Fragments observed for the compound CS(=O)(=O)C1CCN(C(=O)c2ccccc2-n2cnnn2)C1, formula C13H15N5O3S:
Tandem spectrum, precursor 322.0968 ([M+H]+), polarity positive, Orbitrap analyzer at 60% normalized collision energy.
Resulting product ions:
m/z,intensité,attribution
70.0649,8,C4H8N+
81.0333,13,C5H5O+
90.0336,45,C6H4N+
117.0446,36,
132.0443,7,C8H6NO+
135.0552,4,
145.0396,100,
150.0571,5,
163.0502,6,
174.0663,32,
197.0711,3,
214.0978,4,
